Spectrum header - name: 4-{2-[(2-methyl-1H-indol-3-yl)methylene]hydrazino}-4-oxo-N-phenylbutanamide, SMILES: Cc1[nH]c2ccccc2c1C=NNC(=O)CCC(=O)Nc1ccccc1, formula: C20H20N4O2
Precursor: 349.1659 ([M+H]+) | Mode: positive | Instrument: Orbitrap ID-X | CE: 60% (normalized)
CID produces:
[
55.018 [4] [C3H3O+]
94.065 [4] [C6H8N+]
120.044 [8] [C7H6NO+]
130.065 [31] [C9H8N+]
132.081 [7] [C9H10N+]
142.052 [30] [C9H6N2+]
144.055 [3]
148.075 [8] [C9H10NO+]
156.068 [5] [C10H8N2+]
157.076 [100] [C10H9N2+]
158.084 [3] [C10H10N2+]
174.103 [4] [C10H12N3+]
176.071 [7] [C10H10NO2+]
186.102 [8] [C11H12N3+]
242.116 [2]
]
